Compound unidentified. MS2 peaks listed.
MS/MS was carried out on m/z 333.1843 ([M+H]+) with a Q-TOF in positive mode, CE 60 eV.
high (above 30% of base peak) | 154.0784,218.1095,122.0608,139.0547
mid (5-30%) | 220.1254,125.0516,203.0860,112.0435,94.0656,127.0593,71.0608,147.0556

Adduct [M+H]+ -> M = 333.1843 - 1.0073 = 332.1770 Da
Q: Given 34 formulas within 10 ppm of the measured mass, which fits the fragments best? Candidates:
C14H26FN4O2P -2.2 ppm, 73%
C16H21FN6O +2.8 ppm, 91%
C19H20N6 +6.3 ppm, 76%
C11H24N8O2S +8.2 ppm, 88%
Chosen: C16H21FN6O. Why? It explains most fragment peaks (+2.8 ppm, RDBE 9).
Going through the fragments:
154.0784 C7H9FN3+, loss of C9H13N3O
147.0556 C8H7N2O+, loss of C8H15FN4
125.0516 C6H6FN2+, loss of C10H16N4O
112.0435 C5H5FN2+, loss of C11H17N4O
Formula C16H21FN6O - structure CCc1ncnc(N2CCC(c3cc(O)nc(N(C)C)n3)C2)c1F.
Stereo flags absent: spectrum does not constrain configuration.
